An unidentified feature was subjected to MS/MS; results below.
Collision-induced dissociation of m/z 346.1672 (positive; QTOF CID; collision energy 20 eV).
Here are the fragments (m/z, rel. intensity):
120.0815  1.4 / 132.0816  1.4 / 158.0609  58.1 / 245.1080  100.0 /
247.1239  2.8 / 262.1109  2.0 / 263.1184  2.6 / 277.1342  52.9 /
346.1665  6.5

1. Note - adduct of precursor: [M+H]+
2. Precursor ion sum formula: C20H20N5O+
3. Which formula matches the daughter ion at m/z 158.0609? C10H8NO+
4. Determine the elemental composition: C20H19N5O
5. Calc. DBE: 14
6. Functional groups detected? methoxy, aniline nitrogen, benzene ring, pyridine
7. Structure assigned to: N-[(2-methoxyquinolin-3-yl)methyl]-3-[(4H-1,2,4-triazol-4-yl)methyl]aniline
8. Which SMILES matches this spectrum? COc1nc2ccccc2cc1CNc1cccc(Cn2cnnc2)c1
